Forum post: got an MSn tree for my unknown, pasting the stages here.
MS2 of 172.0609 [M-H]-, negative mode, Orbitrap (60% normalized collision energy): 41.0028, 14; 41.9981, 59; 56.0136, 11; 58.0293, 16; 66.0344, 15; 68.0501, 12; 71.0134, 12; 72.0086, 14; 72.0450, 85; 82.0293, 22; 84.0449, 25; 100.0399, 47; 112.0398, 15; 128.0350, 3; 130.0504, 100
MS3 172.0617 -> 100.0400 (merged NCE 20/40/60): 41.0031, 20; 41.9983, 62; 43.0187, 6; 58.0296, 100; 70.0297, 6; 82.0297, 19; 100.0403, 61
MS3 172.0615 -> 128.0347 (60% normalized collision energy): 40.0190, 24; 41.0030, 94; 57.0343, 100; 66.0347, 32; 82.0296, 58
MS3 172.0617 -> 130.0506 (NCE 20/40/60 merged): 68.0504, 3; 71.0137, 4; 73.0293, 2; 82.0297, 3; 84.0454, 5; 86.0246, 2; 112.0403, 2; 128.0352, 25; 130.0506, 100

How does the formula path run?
C7H10NO4- -(C3H4O2)-> C4H6NO2-
C7H10NO4- -(C2H4O)-> C5H6NO3-
C7H10NO4- -(C2H2O)-> C5H8NO3-
Molecular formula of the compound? C7H11NO4. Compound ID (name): (2R,4S)-1-acetyl-4-hydroxypyrrolidine-2-carboxylic acid. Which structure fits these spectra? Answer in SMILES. CC(=O)N1CC(O)CC1C(=O)O.
